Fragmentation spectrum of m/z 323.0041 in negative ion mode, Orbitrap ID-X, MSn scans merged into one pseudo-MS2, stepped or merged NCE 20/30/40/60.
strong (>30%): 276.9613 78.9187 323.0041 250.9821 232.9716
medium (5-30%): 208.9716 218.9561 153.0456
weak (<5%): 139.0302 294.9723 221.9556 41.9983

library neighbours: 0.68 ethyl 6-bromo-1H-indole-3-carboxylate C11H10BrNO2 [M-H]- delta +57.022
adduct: [M-H]-
neutral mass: 324.0110
formula: C13H13BrN2O3
neutral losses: C2H6O (ethanol) to 276.9613
smiles: CCOC(=O)c1[nH]c2ccc(Br)cc2c1NC(C)=O
name: ethyl 3-(acetylamino)-5-bromo-1H-indole-2-carboxylate
